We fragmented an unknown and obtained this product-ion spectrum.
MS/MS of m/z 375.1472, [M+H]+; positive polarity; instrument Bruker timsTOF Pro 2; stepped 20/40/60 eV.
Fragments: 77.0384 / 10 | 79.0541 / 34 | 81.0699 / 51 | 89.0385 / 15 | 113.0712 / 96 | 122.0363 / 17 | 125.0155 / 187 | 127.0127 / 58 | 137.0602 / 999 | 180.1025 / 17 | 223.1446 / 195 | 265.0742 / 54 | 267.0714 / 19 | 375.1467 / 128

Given [M+H]+, one obtains M = 375.1472 - 1.0073 = 374.1399 Da.
Got 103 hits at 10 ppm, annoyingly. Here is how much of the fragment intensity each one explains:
C20H23ClN2O3 +0.5 ppm, 99%
C11H19FN10O2S +0.5 ppm, 100%
C15H20F2N4O5 -0.7 ppm, 100%
C18H19FN4O4 +2.4 ppm, 100%
C18H22N4O3S -3.6 ppm, 100%
Tie-break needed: C20H23ClN2O3 = C15H20F2N4O5 on fragment coverage. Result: C20H23ClN2O3 (+0.5 ppm, RDBE 10).
Subformula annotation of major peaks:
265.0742 C13H14ClN2O2+, loss of C7H10O
223.1446 C12H19N2O2+, loss of C8H5ClO
137.0602 C8H9O2+, loss of C12H15ClN2O
125.0155 C7H6Cl+, loss of C13H18N2O3; chlorobenzyl
113.0712 C5H9N2O+, loss of C15H15ClO2
Fragments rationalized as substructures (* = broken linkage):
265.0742 *C(=O)N1CCN(C(=O)Cc2ccccc2Cl)CC1
223.1446 *N1CCN(C(=O)c2cc(C)c(CC)o2)CC1
137.0602 *C(=O)c1cc(C)c(CC)o1
125.0155 *Cc1ccccc1Cl
Confirmed: CCc1oc(C(=O)N2CCN(C(=O)Cc3ccccc3Cl)CC2)cc1C (C20H23ClN2O3).
